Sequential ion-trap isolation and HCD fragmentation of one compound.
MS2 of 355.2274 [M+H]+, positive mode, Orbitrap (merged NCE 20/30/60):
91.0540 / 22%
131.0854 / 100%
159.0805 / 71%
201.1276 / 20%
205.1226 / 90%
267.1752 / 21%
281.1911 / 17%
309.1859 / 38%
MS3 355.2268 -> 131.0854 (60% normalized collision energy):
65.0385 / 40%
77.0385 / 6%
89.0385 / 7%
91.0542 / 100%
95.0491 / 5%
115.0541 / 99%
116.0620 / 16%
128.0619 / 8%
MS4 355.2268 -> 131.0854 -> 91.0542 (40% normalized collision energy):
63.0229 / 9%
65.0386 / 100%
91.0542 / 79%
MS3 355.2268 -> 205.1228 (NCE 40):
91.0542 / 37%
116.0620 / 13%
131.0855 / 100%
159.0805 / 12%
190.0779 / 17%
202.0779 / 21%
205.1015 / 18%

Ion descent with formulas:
C23H31O3+ -(C13H20O3)-> C10H11+ -(C3H4)-> C7H7+
C23H31O3+ -(C10H14O)-> C13H17O2+
formula: C23H30O3
name: etretinate
smiles: CCOC(=O)C=C(C)C=CC=C(C)C=Cc1c(C)cc(OC)c(C)c1C
